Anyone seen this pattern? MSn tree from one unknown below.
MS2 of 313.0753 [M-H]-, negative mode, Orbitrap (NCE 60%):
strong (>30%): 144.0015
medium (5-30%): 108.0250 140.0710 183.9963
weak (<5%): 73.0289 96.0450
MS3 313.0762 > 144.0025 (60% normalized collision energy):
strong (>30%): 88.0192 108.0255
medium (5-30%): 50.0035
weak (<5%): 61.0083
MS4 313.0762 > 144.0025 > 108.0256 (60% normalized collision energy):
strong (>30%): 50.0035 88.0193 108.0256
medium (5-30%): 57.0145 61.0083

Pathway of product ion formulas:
C14H15ClFN2O3- -(C8H11NO3)-> C6H4ClFN- -(ClH)-> C6H3FN-
Elemental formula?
C14H16ClFN2O3
Structure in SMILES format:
CC1(C(=O)O)CCCN1CC(=O)Nc1ccc(F)cc1Cl
